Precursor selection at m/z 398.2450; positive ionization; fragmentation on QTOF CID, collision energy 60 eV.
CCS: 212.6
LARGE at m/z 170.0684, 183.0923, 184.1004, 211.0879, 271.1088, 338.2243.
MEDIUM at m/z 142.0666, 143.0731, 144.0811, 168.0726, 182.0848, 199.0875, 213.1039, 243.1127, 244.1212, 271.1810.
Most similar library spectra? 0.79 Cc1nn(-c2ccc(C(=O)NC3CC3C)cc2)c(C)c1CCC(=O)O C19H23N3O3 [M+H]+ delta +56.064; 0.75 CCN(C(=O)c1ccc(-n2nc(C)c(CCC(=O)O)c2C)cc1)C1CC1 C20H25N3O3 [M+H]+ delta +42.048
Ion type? [M+H]+
Formulas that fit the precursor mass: C23H31N3O3 (+3.0 ppm), C17H36FN3O4S (-8.4 ppm), C17H36ClN3O5 (+8.5 ppm); 47 CHNOPSFCl formulas within 10 ppm
Which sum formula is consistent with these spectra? C23H31N3O3
Major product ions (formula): 338.2243 C21H28N3O+; 271.1088 C15H15N2O3+; 244.1212 C14H16N2O2+; 211.0879 C13H11N2O+; 184.1004 C12H12N2+; 183.0923 C12H11N2+; 143.0731 C10H9N+; 142.0666 C10H8N+
Structure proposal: CCCC1CCCN(C(=O)c2ccc(-n3nc(C)c(CCC(=O)O)c3C)cc2)C1
Name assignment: 3-{3,5-dimethyl-1-[4-(3-propylpiperidine-1-carbonyl)phenyl]-1H-pyrazol-4-yl}propanoic acid
